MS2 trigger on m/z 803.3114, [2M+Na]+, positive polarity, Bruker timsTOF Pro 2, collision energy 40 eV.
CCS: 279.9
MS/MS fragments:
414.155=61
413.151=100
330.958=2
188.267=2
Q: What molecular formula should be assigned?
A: C21H22N6S
Q: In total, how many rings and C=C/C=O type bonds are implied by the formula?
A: 14
